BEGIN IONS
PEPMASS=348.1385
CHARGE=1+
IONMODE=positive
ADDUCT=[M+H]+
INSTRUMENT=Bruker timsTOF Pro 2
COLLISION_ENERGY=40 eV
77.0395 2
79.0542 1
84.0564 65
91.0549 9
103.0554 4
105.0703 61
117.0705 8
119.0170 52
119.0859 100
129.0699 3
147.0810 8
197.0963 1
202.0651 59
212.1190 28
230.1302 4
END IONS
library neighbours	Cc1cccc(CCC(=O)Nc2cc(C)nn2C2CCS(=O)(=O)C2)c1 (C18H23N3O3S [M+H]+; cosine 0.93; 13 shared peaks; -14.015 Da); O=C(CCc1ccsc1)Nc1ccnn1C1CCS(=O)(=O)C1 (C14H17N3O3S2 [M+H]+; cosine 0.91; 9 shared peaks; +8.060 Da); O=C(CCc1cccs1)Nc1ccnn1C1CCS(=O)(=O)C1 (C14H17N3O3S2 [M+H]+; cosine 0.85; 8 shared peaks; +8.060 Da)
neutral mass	347.1304
formula	C17H21N3O3S
fragments	212.1190 C13H14N3+, 147.0810 C10H11O+, 119.0859 C9H11+, 119.0170 C4H7O2S+, 117.0705 C9H9+, 105.0703 C8H9+, 91.0549 C7H7+, 84.0564 C3H6N3+
diagnostic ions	91.0549 = benzyl/tropylium, 77.0395 = phenyl
smiles	Cc1cccc(CCC(=O)Nc2ccnn2C2CCS(=O)(=O)C2)c1
name	N-[1-(1,1-dioxo-1lambda6-thiolan-3-yl)-1H-pyrazol-5-yl]-3-(3-methylphenyl)propanamide
